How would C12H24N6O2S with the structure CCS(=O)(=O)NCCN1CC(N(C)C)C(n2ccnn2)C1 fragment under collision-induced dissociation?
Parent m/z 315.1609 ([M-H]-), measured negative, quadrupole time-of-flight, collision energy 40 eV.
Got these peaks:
64.971; 9 (HO2S-)
68.026; 17 (C2H2N3-)
91.980; 6 (CH2NO2S-)
107.061; 11 (C6H7N2-)
108.012; 11 (C2H6NO2S-)
152.118; 8 (C8H14N3-)
173.039; 31 (C6H9N2O2S-)
175.055; 25 (C6H11N2O2S-)
201.070; 100 (C8H13N2O2S-)
203.086; 25 (C8H15N2O2S-)
218.098; 10 (C8H16N3O2S-)
246.127; 12 (C10H20N3O2S-)
CCS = 172.4
